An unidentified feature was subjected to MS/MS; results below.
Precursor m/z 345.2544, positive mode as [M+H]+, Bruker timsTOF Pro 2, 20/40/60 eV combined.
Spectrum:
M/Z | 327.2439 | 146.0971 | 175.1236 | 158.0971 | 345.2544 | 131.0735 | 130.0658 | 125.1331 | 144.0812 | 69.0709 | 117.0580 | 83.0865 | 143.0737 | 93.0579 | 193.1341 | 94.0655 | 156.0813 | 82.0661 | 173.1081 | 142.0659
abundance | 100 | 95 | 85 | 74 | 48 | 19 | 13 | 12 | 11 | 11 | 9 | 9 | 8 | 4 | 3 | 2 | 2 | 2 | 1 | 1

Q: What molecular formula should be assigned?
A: C21H32N2O2
Q: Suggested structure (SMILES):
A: CC1CC(C(=O)N2CCC(O)(Cc3ccccn3)CC2)CC(C)(C)C1
